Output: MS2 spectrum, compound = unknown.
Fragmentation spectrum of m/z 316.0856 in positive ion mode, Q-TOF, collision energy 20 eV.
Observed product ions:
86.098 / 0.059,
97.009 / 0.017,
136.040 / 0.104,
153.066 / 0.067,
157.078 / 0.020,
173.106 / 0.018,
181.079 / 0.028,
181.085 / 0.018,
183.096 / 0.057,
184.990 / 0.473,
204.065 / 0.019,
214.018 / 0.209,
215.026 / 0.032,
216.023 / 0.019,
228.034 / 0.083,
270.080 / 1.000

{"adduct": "[M+H]+", "precursor_ion": "C13H18NO6S+", "fragments": "270.080 C12H16NO4S+; 228.034 C9H10NO4S+; 214.018 C8H8NO4S+", "neutral_losses": "CH2O2 (formic acid (or H2O + CO)) to 270.080", "diagnostic_ions": "86.098 = leucine/isoleucine immonium", "formula": "C13H17NO6S", "rdbe": "6", "smiles": "CC(C)CC(NS(=O)(=O)c1cccc2c1OCO2)C(=O)O"}
